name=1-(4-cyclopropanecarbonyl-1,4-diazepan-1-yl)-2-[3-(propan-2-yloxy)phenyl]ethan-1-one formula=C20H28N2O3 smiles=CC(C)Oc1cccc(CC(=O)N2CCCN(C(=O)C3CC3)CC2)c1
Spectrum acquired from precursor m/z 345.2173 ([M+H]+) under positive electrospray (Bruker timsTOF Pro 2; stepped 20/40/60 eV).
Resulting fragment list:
345.2180:100 303.1712:85 277.1920:38 235.1451:32 169.1340:95 149.0969:27 107.0495:48 101.1077:61
CCS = 175.3
